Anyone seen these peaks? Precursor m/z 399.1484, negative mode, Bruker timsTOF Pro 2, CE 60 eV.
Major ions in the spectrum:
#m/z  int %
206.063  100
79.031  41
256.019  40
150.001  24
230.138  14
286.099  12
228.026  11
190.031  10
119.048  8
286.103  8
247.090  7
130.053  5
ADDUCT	[M-H]-
FORMULA	C20H24N4O3S
SMILES	CC1(C)CCc2c(sc(NC(=O)c3cnccn3)c2C(=O)N2CCOCC2)C1
